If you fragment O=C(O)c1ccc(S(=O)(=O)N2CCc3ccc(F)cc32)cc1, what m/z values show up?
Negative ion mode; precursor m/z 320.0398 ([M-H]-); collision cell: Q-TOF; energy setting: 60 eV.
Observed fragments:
<m_z>76.032 92.027 120.022 134.041 136.057 139.994</m_z>
<int>100 3 3 79 53 29</int>
CCS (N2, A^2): 173.1
